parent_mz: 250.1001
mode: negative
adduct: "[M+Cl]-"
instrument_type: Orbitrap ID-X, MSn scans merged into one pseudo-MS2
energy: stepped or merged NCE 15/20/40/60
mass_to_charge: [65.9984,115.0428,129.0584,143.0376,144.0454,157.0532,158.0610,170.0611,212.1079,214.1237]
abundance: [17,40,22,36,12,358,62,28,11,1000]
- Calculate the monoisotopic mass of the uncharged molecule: 215.1310
- Which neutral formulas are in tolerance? C14H17NO (-1.5 ppm), C9H17F4N (+4.6 ppm)
- What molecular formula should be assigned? C14H17NO
- What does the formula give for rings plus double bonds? 7
- Class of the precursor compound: Organoheterocyclic compounds > Quinolines and derivatives
- Annotated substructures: benzene ring, pyridine
- SMILES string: CCCCCc1cc(=O)c2ccccc2[nH]1
- Proposed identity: 2-Pentyl-1H-quinolin-4-one
